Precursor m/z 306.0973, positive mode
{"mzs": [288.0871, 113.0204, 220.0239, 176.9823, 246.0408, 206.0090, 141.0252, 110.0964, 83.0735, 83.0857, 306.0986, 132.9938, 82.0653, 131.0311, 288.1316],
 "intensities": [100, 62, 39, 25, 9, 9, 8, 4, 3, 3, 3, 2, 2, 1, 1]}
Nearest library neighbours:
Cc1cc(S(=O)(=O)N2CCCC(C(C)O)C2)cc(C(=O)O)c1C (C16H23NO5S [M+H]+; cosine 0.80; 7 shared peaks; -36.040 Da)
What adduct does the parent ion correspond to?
[M+H]+
Calc. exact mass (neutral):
305.0897
Elemental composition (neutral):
C13H17F2NO3S
Unsaturation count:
5
Tentative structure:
CC(O)C1CCCN(S(=O)(=O)c2cc(F)cc(F)c2)C1
MS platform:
Bruker timsTOF Pro 2
CE:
20/40/60 eV combined
CCS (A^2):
158.2
